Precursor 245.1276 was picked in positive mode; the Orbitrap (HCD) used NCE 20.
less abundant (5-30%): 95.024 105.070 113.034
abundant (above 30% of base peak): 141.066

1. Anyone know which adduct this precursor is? [M+H]+
2. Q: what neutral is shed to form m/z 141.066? C8H8
3. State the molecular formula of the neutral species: C14H16N2O2
4. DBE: 8
5. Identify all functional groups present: ester; benzene ring; imidazole
6. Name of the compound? Etomidate
7. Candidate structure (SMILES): CCOC(=O)c1cncn1C(C)c1ccccc1
